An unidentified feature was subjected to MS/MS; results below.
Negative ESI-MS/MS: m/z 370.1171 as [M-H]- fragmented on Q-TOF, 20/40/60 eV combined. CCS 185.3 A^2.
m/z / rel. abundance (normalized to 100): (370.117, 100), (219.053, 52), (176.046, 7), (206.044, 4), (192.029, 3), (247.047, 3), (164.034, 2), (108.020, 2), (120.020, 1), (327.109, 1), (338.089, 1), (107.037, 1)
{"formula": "C17H17N5O5", "smiles": "COc1ccccc1NC(=O)CCc1nc2c(=O)[nH]c(=O)n(C)c2nc1O"}
